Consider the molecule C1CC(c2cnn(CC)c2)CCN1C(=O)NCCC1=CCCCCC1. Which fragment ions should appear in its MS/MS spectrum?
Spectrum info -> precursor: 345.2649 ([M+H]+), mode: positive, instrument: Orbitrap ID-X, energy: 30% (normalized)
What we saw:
S (> 30 %):
206.1286 [C11H16N3O+]
M (5–30 %):
178.0973 [C9H12N3O+]; 235.1553 [C12H19N4O+]
W (≤ 5 %):
163.1227 [C10H15N2+]; 180.1493 [C10H18N3+]
